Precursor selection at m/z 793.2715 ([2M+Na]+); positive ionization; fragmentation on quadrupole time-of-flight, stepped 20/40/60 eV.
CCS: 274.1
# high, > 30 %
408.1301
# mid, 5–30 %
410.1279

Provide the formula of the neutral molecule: C17H24ClN3O5. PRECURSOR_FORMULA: C34H48Cl2N6NaO10+.
